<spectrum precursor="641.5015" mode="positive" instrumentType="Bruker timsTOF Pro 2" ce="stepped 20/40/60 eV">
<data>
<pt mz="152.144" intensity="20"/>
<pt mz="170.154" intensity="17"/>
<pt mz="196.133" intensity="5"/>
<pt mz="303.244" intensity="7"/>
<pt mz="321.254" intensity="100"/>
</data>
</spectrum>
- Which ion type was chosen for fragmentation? [2M+H]+
- What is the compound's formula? C19H32N2O2
- Enter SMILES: O=C(NCC1CC2CCC1C2)N1CCC(O)C(C2CCCC2)C1
- Best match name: rac-(3R,4R)-N-({bicyclo[2.2.1]heptan-2-yl}methyl)-3-cyclopentyl-4-hydroxypiperidine-1-carboxamide
